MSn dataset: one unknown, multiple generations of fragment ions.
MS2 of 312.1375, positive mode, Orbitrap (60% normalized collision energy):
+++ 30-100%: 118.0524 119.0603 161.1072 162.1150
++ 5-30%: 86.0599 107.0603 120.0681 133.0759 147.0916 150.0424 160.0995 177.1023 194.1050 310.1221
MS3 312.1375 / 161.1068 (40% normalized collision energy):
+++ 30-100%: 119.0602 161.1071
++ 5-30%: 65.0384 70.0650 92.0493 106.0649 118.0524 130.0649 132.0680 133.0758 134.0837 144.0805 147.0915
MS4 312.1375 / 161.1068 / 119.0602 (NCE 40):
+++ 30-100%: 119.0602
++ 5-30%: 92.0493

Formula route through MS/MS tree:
C14H22N3O3S+, minus C4H9NO3S gives C10H13N2+, minus C3H6 gives C7H7N2+
- State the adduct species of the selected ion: [M+H]+
- Molecular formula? C14H21N3O3S
- Structure, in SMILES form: Nc1cc(S(=O)(=O)N2CCOCC2)ccc1N1CCCC1
